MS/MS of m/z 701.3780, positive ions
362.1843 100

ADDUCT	[2M+Na]+
FORMULA	C20H25N3O2
FRAGMENTS	362.1843 C20H25N3NaO2+
INSTRUMENT	Bruker timsTOF Pro 2
COLLISION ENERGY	stepped 20/40/60 eV
CCS	267.2
